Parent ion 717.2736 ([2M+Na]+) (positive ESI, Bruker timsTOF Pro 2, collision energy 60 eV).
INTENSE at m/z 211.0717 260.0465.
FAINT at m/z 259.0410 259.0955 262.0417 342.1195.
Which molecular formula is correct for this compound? C16H21N5O2S. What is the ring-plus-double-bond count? 9. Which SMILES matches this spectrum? O=C(Cn1cnnn1)Nc1cccc(CS(=O)C2CCCCC2)c1. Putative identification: N-{3-[(cyclohexanesulfinyl)methyl]phenyl}-2-(1H-1,2,3,4-tetrazol-1-yl)acetamide.
